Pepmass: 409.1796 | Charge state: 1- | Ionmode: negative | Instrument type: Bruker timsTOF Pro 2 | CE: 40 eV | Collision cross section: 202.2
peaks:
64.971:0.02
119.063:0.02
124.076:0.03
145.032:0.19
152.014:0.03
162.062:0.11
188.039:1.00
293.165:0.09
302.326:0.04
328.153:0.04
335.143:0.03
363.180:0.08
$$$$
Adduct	[M+HCOO]-
Formula	C19H28N2O3S
Fragments	335.143 C17H23N2O3S-, 188.039 C7H10NO3S-, 145.032 C6H9O2S-
Smiles	O=C(NCC1CCS(=O)(=O)CC1)N1CCCC1CCc1ccccc1
